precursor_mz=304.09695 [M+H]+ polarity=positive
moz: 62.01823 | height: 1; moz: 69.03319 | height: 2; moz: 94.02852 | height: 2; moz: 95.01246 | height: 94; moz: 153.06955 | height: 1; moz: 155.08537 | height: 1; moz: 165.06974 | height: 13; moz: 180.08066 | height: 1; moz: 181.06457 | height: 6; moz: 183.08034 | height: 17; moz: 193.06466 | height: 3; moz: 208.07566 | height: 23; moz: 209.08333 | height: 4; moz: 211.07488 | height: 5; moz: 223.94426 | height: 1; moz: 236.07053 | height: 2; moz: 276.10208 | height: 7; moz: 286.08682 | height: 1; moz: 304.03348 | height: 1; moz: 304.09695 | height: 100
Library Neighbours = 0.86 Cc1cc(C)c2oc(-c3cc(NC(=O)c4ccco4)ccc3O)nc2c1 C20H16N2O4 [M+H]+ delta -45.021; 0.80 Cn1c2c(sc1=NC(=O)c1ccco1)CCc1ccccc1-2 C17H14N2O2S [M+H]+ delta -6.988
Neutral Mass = 303.0895
Candidate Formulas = C19H13NO3 (+0.4 ppm), C8H18FN3O6S (-1.2 ppm), C16H14FNO4 (-3.3 ppm), C7H16F2N5O4P (-3.7 ppm), C14H13F4NO2 (+4.7 ppm); 28 CHNOPSFCl formulas within 5 ppm
Formula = C19H13NO3
Fragments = 276.10208 C18H14NO2+, 209.08333 C14H11NO+, 208.07566 C14H10NO+, 165.06974 C13H9+, 95.01246 C5H3O2+
Smiles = O=C(Nc1ccc(-c2cc3ccccc3o2)cc1)c1ccco1
Instrument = Orbitrap ID-X
Collision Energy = merged NCE 20/45/60
